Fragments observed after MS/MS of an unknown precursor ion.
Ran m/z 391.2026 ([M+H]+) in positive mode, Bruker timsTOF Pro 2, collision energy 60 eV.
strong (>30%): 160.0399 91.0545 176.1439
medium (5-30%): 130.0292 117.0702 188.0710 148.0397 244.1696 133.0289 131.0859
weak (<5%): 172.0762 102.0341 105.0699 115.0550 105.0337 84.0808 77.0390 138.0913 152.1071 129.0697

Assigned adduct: [M+H]+. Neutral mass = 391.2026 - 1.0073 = 390.1953 Da.
Entry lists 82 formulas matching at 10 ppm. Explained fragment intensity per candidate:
C21H27FN2O4 -0.4 ppm, 96%
C17H26N8OS +0.8 ppm, 48%
C15H28FN6O3P +2.2 ppm, 86%
C24H26N2O3 +2.5 ppm, 96%
Coverage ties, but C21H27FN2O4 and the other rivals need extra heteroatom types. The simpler C24H26N2O3 is right (+2.5 ppm; RDBE 13).
Annotated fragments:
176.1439 C12H18N+, loss of C12H9NO3
160.0399 C9H6NO2+, loss of C15H21NO
130.0292 C8H4NO+, loss of C16H23NO2
117.0702 C9H9+, loss of C15H18N2O3
91.0545 C7H7+, loss of C17H20N2O3; benzyl/tropylium
Give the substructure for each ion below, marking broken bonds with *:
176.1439 *N1CCC(Cc2ccccc2)CC1
160.0399 *CN1C(=O)c2ccccc2C1=O
91.0545 *Cc1ccccc1
Pretty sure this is c1ccc(CC2CCN(C(=O)CCCN3C(=O)c4ccccc4C3=O)CC2)cc1 - formula checks out as C24H26N2O3.
